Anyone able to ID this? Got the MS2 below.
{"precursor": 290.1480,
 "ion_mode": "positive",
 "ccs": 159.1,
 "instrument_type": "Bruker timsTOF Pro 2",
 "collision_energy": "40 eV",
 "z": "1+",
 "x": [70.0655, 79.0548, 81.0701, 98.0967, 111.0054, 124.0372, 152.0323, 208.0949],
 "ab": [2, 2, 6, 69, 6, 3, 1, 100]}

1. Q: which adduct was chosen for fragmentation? [M+H]+
2. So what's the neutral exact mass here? 289.1402
3. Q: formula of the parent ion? C13H19F3N3O+
4. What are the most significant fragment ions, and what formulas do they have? 208.0949 C9H13F3NO+, 111.0054 C3H2F3O+, 98.0967 C6H12N+, 81.0701 C6H9+
5. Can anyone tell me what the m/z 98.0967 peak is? C6H12N+
6. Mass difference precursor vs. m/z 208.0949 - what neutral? C4H6N2
7. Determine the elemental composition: C13H18F3N3O
8. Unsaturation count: 5
9. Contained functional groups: amide, piperidine, pyrazole, trifluoromethyl
10. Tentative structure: Cc1cnn(CC2CCCCN2C(=O)CC(F)(F)F)c1
